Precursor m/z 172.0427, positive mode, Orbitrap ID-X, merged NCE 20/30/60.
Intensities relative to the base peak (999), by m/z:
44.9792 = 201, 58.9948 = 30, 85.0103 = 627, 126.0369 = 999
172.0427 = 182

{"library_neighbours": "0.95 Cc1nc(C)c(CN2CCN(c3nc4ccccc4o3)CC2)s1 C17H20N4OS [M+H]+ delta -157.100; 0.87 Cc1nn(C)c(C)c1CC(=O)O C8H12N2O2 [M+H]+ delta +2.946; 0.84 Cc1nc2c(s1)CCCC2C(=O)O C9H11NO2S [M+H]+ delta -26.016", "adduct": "[M+H]+", "neutral_mass": "171.0354", "candidate_formulas": "C7H9NO2S (+0.1 ppm), C5H3F2N5 (-1.3 ppm)", "formula": "C7H9NO2S", "groups": "carboxylic acid, thiazole", "smiles": "Cc1nc(CC(=O)O)c(C)s1"}
